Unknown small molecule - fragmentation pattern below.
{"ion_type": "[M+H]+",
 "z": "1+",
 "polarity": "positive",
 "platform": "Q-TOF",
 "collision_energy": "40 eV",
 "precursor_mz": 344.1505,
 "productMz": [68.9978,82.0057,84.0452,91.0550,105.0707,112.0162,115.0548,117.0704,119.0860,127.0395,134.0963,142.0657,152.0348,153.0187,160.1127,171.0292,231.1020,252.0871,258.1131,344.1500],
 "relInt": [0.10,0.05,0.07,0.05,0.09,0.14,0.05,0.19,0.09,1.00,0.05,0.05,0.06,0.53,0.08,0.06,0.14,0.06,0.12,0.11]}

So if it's [M+H]+, the molecule itself is 344.1505 - 1.0073 = 343.1432 Da.
Exam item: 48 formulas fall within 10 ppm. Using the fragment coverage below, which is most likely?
C12H21N7O3S +1.6 ppm, 100%
C19H21NO5 +3.6 ppm, 100%
C13H22N5O4P +6.7 ppm, 100%
Tie-break: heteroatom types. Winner C19H21NO5 (+3.6 ppm, RDBE 10); runner-up C12H21N7O3S needs more element kinds.
Peak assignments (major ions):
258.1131 C15H16NO3+, loss of C4H6O2
160.1127 C11H14N+, loss of C8H8O5
153.0187 C7H5O4+, loss of C12H17NO
152.0348 C7H6NO3+, loss of C12H16O2
127.0395 C6H7O3+, loss of C13H15NO2
119.0860 C9H11+, loss of C10H11NO5
117.0704 C9H9+, loss of C10H13NO5
105.0707 C8H9+, loss of C11H13NO5
84.0452 C4H6NO+, loss of C15H16O4
Substructure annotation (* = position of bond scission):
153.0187 *C(=O)c1cc(=O)c(OC)co1
127.0395 *c1cc(=O)c(OC)co1
119.0860 *CC(*)c1ccccc1C
117.0704 *CC(*)c1ccccc1C
The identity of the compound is COc1coc(C(=O)N2CC(c3ccccc3C)OCC2C)cc1=O, formula C19H21NO5.
